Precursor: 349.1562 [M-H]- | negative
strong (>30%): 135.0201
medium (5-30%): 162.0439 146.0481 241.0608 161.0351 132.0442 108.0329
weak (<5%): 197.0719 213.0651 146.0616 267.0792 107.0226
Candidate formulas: C21H22N2O3 (+1.2 ppm), C16H28F2N2S2 (-7.8 ppm), C18H26N2O3S (-8.4 ppm), C18H32Cl2S (+9.4 ppm); 56 CHNOPSFCl formulas within 10 ppm
MolecularFormula: C21H22N2O3
How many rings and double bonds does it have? 12
Which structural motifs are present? amide, methoxy, benzene ring, pyridine
What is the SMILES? COc1cc(C)ccc1Oc1ccc(NC(=O)C2CC3C=CC2C3)cn1
Instrument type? Bruker timsTOF Pro 2
Collision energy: 60 eV
Collision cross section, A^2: 197.9
